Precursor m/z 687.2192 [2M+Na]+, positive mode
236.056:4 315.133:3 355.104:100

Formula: C15H16F4N2O2
Instrument: Bruker timsTOF Pro 2
Collision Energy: 60 eV
Ccs: 243.4
